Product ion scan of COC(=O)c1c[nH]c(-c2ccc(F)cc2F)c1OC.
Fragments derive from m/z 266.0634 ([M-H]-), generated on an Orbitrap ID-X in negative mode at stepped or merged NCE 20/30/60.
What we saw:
138.016,0.03;144.026,0.07;173.028,0.11 C10H4FNO-;190.032,0.03;191.039,0.05;200.016,0.04 C11H3FNO2-;201.023,0.13 C11H4FNO2-;221.029,0.07 C11H5F2NO2-;231.034,0.18 C12H6FNO3-;238.033,0.06 C11H6F2NO3-;251.040,1.00 C12H7F2NO3-;266.063,0.28 C13H10F2NO3-
